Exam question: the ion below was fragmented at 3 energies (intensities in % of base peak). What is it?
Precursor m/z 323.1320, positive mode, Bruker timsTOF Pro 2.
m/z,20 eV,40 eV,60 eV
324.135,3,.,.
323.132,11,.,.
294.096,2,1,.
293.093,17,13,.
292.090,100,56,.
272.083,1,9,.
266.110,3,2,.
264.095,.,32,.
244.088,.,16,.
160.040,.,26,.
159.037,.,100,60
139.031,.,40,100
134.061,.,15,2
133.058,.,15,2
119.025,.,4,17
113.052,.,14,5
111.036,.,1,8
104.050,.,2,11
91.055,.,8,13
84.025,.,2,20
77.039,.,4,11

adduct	[M+H]+
fragments	292.090 C14H12F2N3O2+; 264.095 C13H12F2N3O+; 244.088 C13H11FN3O+; 159.037 C6H5F2N2O+; 133.058 C5H7F2N2+; 91.055 C7H7+; 77.039 C6H5+
formula	C15H16F2N4O2
smiles	CNC(=O)c1ccc(C)c(NC(=O)c2ccnn2CC(F)F)c1
